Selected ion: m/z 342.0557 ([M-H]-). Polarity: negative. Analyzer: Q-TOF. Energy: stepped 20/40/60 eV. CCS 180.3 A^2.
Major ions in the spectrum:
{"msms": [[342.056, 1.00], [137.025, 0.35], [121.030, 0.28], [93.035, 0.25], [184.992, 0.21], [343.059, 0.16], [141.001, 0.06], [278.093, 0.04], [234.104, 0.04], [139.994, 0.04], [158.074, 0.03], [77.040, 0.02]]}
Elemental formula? C16H13N3O4S. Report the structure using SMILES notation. O=C(O)c1ccc(S(=O)(=O)Nc2cc(-c3ccccc3)n[nH]2)cc1. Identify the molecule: 4-[(3-phenyl-1H-pyrazol-5-yl)sulfamoyl]benzoic acid.
